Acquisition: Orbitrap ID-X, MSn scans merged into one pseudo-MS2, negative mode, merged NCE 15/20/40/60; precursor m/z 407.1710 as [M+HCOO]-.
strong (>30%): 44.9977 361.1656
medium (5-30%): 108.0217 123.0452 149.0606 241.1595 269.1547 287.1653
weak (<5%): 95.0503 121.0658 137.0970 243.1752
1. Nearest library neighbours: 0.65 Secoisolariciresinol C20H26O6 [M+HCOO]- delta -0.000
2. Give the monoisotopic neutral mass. 362.1729
3. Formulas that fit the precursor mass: C20H26O6 (-0.4 ppm), C21H22N4O2 (-4.1 ppm), C10H28Cl2N8O2 (+4.3 ppm); 34 CHNOPSFCl formulas within 5 ppm
4. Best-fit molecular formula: C20H26O6
5. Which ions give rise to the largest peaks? 361.1656 C20H25O6-, 287.1653 C18H23O3-, 269.1547 C18H21O2-, 123.0452 C7H7O2-, 44.9977 CHO2-
6. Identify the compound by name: Enmein, 13-deoxy-19-hydroxy-, (19R)-
7. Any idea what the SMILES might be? C=C1C(=O)C23C(=O)OC4CCC(C)(C)C5C(O)OCC45C2CCC1C3O
